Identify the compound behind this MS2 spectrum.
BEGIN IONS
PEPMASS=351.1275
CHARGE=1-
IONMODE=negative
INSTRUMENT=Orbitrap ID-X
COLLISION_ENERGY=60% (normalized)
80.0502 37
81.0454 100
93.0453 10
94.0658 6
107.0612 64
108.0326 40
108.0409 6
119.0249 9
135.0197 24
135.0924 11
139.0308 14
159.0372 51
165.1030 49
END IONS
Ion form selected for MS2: [M-H]-. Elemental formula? C16H18F2N4O3. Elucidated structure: Cc1c(C(=O)Nc2ccc(OC(F)F)nc2)cnn1C1CCOCC1. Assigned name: N-[6-(difluoromethoxy)pyridin-3-yl]-5-methyl-1-(oxan-4-yl)-1H-pyrazole-4-carboxamide.
